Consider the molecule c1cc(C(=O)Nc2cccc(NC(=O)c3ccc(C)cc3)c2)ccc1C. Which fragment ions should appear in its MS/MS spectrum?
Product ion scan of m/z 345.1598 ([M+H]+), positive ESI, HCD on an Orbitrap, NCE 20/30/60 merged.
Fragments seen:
91.0538 16 C7H7+
93.0694 4 C7H9+
109.0643 9
119.0487 100 C8H7O+
119.0595 16 C7H7N2+
161.0341 3 C8H5N2O2+
253.0969 11 C15H13N2O2+
327.1489 33 C22H19N2O+
345.1595 80 C22H21N2O2+
